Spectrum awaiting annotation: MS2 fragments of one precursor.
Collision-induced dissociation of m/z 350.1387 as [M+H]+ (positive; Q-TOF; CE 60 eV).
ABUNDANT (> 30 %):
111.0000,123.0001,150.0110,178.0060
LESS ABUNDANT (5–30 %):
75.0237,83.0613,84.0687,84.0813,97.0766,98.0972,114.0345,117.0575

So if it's [M+H]+, the molecule itself is 350.1387 - 1.0073 = 349.1314 Da.
Taking C16H20ClN5O2 from the 72 candidates at 10 ppm (+2.5 ppm error, RDBE 9).
Sub-formulas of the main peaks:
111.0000 C6H4Cl+, loss of C10H17N5O2
98.0972 C6H12N+, loss of C10H9ClN4O2
97.0766 C5H9N2+, loss of C11H12ClN3O2
84.0813 C5H10N+, loss of C11H11ClN4O2
84.0687 C4H8N2+, loss of C12H13ClN3O2
83.0613 C4H7N2+, loss of C12H14ClN3O2
75.0237 C6H3+, loss of C10H18ClN5O2
Each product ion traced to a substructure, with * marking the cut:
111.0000 *c1ccccc1Cl
97.0766 *CN1CCN(*)CC1
84.0687 *N1CCN(*)CC1
83.0613 *N1CCN(*)CC1
Note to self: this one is CC(O)CN1CCN(C(=O)c2cnnn2-c2ccccc2Cl)CC1, C16H20ClN5O2.
